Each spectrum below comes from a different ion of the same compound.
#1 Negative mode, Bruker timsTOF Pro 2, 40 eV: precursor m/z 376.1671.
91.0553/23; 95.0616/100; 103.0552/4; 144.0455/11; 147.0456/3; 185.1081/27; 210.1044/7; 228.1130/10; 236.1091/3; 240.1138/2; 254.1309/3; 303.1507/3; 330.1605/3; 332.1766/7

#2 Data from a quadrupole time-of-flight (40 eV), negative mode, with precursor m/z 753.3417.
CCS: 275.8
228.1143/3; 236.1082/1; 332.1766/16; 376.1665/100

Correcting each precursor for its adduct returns 377.1744 from 376.1671 as [M-H]-; 377.1745 from 753.3417 as [2M-H]-.
formula: C22H23N3O3
fragments: from the [2M-H]- precursor, 376.1665 C22H22N3O3-; 332.1766 C21H22N3O-
smiles: Cc1cc(C)n(Cc2cccc(C(=O)NC(Cc3ccccc3)C(=O)O)c2)n1
